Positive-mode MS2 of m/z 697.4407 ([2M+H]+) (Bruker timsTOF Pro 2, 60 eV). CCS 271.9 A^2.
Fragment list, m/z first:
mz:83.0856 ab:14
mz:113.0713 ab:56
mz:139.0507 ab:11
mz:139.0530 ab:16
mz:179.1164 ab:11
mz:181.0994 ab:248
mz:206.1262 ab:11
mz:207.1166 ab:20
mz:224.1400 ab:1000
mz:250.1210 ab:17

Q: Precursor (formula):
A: C36H57N8O6+
Q: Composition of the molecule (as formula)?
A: C18H28N4O3
Q: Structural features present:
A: amide; urea; piperazine
Q: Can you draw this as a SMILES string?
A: CC(C)c1cc(C(=O)N2CCN(C(=O)NC3CCCCC3)CC2)no1
